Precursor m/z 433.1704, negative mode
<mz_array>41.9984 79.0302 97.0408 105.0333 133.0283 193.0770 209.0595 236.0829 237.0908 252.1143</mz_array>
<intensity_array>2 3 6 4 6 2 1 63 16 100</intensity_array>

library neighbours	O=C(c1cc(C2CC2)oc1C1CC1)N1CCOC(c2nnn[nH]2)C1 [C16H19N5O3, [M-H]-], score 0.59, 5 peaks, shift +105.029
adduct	[M-H]-
formula	C24H26N4O2S
groups	amide, benzene ring, thiophene, pyrazole
smiles	CC(C)c1ccc(-c2cc3c(=O)n(CCC(=O)NCCc4cccs4)ccn3n2)cc1
instrument	Orbitrap ID-X, MSn scans merged into one pseudo-MS2
collision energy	NCE 20/30/40/60 merged
